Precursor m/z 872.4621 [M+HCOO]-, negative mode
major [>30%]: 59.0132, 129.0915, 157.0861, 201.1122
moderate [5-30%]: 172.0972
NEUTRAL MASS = 827.4667
FORMULA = C42H69NO15
FRAGMENTS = 157.0861 C8H13O3-, 129.0915 C7H13O2-, 59.0132 C2H3O2-
DIAGNOSTIC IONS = 59.0132 = acetate or sugar cross-ring ion
CLASS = Organic oxygen compounds > Organooxygen compounds > Carbohydrates and carbohydrate conjugates
SMILES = COC1C(OC(C)=O)CC(=O)OC(C)CC=CC=CC(O)C(C)CC(CC=O)C1OC1OC(C)C(OC2CC(C)(O)C(OC(=O)CC(C)C)C(C)O2)C(N(C)C)C1O
NAME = josamycin
INSTRUMENT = Orbitrap ID-X
COLLISION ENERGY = 15% (normalized)
